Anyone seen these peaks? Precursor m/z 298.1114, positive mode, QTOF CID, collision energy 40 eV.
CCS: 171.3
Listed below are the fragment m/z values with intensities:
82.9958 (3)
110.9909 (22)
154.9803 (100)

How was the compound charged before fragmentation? [M+H]+. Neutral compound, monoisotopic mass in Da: 297.1035. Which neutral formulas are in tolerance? C14H19NO4S (+2.2 ppm), C12H21F2NOS2 (+2.9 ppm), C11H17F2NO6 (+5.8 ppm); 30 CHNOPSFCl formulas within 10 ppm. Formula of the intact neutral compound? C14H19NO4S. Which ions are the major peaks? 154.9803 C6H3O3S+, 110.9909 C5H3OS+. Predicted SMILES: CC(C)COC1CCN(C(=O)c2ccc(C(=O)O)s2)C1.
